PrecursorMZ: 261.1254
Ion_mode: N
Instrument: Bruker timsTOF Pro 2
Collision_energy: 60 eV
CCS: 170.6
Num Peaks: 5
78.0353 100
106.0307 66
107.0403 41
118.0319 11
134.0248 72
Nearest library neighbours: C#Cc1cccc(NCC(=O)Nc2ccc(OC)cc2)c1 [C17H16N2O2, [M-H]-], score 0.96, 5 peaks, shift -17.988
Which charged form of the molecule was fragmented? [M-H]-
What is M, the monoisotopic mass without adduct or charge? 262.1317
Candidate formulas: C12H23O4P (-2.7 ppm), C14H18N2O3 (+3.6 ppm), C14H18F4 (-6.8 ppm), C8H19N6O2P (+7.5 ppm), C7H15FN8O2 (+9.4 ppm); 13 CHNOPSFCl formulas within 10 ppm
What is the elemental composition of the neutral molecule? C14H18N2O3
Connectivity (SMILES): CC1(C)CC1C(=O)Nc1ccc(OCC(N)=O)cc1
